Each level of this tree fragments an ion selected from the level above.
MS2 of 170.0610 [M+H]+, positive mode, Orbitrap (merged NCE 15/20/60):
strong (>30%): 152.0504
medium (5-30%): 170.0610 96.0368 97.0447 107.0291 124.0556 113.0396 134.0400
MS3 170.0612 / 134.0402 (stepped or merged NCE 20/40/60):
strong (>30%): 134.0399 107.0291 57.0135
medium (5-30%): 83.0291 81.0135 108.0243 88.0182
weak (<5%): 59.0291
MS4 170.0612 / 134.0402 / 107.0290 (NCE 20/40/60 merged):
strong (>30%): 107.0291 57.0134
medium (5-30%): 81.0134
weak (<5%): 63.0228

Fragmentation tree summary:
C8H9FNO2+, minus H4O2 gives C8H5FN+, minus CHN gives C7H4F+
From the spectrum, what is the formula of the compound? C8H8FNO2. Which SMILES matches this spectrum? CNc1ccc(F)cc1C(=O)O.
